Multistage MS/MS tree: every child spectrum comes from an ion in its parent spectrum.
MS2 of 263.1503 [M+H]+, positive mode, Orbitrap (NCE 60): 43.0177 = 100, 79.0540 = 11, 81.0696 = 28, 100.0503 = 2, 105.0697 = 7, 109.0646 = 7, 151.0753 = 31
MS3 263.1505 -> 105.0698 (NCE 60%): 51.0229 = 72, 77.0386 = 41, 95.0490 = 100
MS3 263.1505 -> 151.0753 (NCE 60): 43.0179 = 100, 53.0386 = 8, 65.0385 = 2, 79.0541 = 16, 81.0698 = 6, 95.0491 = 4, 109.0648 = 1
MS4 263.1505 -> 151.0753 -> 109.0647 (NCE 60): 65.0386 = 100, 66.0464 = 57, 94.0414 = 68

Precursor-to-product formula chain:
C13H19N4O2+ -(C5H10N4O2)-> C8H9+
C13H19N4O2+ -(C4H8N4)-> C9H11O2+ -(C2H2O)-> C7H9O+
1. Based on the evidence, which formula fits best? C13H18N4O2
2. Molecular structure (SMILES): c1c(C(C)C)oc(C)c1C(=O)N(C)Cc1ncn[nH]1
